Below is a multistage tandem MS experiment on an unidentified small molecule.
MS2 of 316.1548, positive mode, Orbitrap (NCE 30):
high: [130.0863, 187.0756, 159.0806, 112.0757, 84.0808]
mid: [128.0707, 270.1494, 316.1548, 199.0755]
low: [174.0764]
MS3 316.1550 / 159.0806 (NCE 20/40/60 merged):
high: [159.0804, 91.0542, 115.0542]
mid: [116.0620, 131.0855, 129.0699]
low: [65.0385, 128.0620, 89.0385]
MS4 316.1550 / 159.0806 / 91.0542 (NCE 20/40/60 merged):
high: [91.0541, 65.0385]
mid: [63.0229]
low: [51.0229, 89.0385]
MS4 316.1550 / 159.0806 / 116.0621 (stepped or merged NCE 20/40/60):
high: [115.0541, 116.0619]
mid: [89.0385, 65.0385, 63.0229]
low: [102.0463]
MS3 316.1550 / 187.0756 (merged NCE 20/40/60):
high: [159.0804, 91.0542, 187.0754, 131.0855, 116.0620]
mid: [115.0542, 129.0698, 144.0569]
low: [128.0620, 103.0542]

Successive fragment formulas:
C18H22NO4+, minus C7H11NO3 gives C11H11O+, minus C2H3O gives C9H8+
C18H22NO4+, minus C6H11NO2 gives C12H11O2+
1. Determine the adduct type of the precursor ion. [M+H]+
2. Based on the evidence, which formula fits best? C18H21NO4
3. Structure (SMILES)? Cc1ccc2c(CC(=O)N3CCCC(C(=O)O)C3)coc2c1C
